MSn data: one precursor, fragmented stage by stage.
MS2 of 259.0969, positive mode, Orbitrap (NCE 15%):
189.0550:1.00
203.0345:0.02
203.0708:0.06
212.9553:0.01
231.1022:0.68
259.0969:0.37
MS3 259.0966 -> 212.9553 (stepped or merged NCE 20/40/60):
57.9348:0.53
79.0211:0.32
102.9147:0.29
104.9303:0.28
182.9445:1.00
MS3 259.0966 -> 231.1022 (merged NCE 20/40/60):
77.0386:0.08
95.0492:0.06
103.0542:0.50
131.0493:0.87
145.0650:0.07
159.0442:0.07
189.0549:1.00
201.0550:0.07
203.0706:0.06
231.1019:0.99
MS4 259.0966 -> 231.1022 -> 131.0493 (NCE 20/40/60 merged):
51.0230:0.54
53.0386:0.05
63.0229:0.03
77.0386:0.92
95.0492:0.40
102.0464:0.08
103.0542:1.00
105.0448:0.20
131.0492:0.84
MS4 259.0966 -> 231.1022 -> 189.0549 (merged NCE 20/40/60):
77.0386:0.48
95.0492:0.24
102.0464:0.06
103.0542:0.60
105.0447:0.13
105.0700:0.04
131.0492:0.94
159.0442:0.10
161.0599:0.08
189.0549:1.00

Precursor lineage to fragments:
C15H15O4+ -(CO)-> C14H15O3+ -(C5H8O2)-> C9H7O+
C15H15O4+ -(CO)-> C14H15O3+ -(C3H6)-> C11H9O3+
- Ion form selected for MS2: [M+H]+
- Based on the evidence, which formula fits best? C15H14O4
- Biosynthetic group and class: Shikimates and Phenylpropanoids / Coumarins / Simple coumarins
- Which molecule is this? Murralongin
- Assigned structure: COc1ccc2ccc(=O)oc2c1C(C=O)=C(C)C
